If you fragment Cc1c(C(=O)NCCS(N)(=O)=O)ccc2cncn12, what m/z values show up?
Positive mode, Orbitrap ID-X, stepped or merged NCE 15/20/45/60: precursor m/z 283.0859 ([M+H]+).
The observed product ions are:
70.028:7[C3H4NO+] 79.054:6 95.049:2 104.049:8 106.065:5 119.073:4 131.060:20[C8H7N2+] 132.068:4[C8H8N2+] 145.076:9 146.084:23 147.091:2 159.055:8[C9H7N2O+] 159.091:2 188.082:9[C10H10N3O+] 283.086:100[C11H15N4O3S+]
